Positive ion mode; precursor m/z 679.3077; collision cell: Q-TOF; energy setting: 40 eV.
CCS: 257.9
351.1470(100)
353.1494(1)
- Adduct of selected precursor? [2M+Na]+
- What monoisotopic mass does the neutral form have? 328.1587
- Formula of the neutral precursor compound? C19H21FN2O2
- Composition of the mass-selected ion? C38H42F2N4NaO4+
